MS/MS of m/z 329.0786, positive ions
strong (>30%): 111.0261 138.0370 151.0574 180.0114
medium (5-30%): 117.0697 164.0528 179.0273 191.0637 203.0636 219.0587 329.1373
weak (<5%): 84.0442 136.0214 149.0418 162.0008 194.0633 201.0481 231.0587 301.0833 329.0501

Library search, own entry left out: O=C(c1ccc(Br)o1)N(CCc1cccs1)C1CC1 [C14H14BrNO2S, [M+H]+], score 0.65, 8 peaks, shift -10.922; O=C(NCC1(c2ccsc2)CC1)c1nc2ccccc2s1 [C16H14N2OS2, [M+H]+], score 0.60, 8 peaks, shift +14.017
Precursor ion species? [M+H]+
Formulas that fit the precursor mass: C9H18ClFN6S2 (+1.9 ppm), C17H16N2OS2 (+2.8 ppm), C8H14ClFN6O5 (+4.6 ppm), C13H16N2O6S (-4.8 ppm); 46 CHNOPSFCl formulas within 5 ppm
What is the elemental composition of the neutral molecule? C17H16N2OS2
Annotate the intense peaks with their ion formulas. 219.0587 C11H11N2OS+; 164.0528 C9H10NS+; 151.0574 C9H11S+; 138.0370 C7H8NS+; 111.0261 C6H7S+
Connectivity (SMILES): O=C(c1nc2ccccc2s1)N(CCc1cccs1)C1CC1
Instrument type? Orbitrap ID-X
Energy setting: 30% (normalized)
